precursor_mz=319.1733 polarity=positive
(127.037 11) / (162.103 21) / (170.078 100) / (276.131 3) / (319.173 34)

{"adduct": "[M+H]+", "neutral_mass": "318.1656", "formula": "C17H20F2N4", "fragments": "170.078 C9H10F2N+; 162.103 C9H12N3+; 127.037 C7H5F2+", "smiles": "CN(Cc1ccc(F)c(F)c1)Cc1nnc(C2CC2)n1C1CC1", "instrument": "Bruker timsTOF Pro 2", "collision_energy": "20 eV", "ccs": "168.1"}
